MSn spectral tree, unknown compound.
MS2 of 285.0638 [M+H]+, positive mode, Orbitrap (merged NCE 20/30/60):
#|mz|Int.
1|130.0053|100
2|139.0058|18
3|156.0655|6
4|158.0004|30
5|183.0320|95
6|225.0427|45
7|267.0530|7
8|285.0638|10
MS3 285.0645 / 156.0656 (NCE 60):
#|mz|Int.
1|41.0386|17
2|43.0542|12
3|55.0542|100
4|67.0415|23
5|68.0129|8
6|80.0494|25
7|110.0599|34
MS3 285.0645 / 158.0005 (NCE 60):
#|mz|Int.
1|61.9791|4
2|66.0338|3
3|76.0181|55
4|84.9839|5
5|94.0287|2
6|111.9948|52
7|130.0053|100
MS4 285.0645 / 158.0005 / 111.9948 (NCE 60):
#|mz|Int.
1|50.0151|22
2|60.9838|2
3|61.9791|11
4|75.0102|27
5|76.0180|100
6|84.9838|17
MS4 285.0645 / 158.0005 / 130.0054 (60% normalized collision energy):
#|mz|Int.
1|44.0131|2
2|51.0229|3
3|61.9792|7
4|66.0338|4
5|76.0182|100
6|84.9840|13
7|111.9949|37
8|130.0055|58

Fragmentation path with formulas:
C12H14ClN2O4+, minus C5H4ClNO gives C7H10NO3+
formula: C12H13ClN2O4
smiles: O=C(O)CC1COCCN1C(=O)c1ccc(Cl)cn1
